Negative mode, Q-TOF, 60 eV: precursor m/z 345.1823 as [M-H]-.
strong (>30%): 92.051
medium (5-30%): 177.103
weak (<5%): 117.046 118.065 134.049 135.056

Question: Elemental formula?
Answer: C19H26N2O4
Question: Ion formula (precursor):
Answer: C19H25N2O4-
Question: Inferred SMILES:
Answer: CC(C)NC(=O)c1ccc(NC(=O)CC2(C(=O)O)CCCCC2)cc1
